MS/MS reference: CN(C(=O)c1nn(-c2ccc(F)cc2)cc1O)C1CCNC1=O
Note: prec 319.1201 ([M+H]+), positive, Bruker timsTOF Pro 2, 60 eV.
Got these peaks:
74.016 [3]
75.024 [7]
95.030 [100] [C6H4F+]
113.040 [3]
122.041 [96]
150.036 [7]
205.041 [29] [C10H6FN2O2+]
CCS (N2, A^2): 170.6
